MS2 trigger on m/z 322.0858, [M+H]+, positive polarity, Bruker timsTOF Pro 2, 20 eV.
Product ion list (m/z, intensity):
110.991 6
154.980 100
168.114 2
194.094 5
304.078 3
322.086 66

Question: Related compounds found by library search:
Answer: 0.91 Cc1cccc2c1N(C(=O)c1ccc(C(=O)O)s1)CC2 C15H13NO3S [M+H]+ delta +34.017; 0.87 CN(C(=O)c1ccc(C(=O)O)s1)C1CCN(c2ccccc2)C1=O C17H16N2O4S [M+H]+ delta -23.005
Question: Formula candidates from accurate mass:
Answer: C14H15N3O4S (+0.6 ppm), C11H16FN3O5S (-2.9 ppm), C16H17Cl2N3 (-4.5 ppm), C8H18Cl2FN5O3 (+4.5 ppm); 72 CHNOPSFCl formulas within 10 ppm
Question: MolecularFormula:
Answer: C14H15N3O4S
Question: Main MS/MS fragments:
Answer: 194.094 C9H12N3O2+, 154.980 C6H3O3S+, 110.991 C5H3OS+
Question: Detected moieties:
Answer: carboxylic acid, amide, piperidine, thiophene
Question: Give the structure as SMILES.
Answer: Cc1noc(C2CCN(C(=O)c3ccc(C(=O)O)s3)CC2)n1
Question: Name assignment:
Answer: 5-[4-(3-methyl-1,2,4-oxadiazol-5-yl)piperidine-1-carbonyl]thiophene-2-carboxylic acid
